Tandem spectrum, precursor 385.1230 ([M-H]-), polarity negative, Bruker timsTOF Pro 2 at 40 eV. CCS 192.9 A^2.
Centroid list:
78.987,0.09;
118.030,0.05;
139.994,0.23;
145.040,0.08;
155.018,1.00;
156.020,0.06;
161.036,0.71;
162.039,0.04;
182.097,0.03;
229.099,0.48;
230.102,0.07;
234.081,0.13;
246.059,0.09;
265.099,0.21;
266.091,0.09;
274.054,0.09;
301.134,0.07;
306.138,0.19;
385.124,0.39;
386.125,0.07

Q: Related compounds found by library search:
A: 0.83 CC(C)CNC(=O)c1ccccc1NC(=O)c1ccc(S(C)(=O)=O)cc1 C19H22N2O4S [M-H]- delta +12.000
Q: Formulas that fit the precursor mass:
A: C20H22N2O4S (+0.6 ppm), C20H20ClFN4O (-1.8 ppm), C13H24F5O5P (+5.5 ppm), C11H21F2N6O5P (+6.1 ppm); 138 CHNOPSFCl formulas within 10 ppm
Q: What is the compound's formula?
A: C20H22N2O4S
Q: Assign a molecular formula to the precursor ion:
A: C20H21N2O4S-
Q: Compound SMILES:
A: CS(=O)(=O)c1ccc(C(=O)Nc2ccccc2C(=O)NC2CCCC2)cc1
